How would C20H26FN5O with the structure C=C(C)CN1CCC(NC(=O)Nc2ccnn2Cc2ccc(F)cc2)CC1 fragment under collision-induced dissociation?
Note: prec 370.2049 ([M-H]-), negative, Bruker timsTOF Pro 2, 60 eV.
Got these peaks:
strong (>30%): 81.0340 [C5H5O-]
medium (5-30%): 94.0416 [C4H4N3-] 95.0310 [C6H4F-] 149.0519 188.0633 [C10H7FN3-]
Ion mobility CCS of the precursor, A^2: 199.9
